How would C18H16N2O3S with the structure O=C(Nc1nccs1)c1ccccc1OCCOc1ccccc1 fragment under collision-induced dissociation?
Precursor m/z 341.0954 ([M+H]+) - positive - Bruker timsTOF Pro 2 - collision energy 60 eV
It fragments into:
mz,intensity,formula
65.0386,5,C5H5+
77.0386,100,C6H5+
91.0543,91,C7H7+
93.0337,8,C6H5O+
93.0699,9,C7H9+
95.0492,49,C6H7O+
103.0543,11,C8H7+
119.0496,6,C8H7O+
121.0288,18,C7H5O2+
121.0654,5,C8H9O+
147.0442,4,C9H7O2+
Ion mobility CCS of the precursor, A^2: 170.8
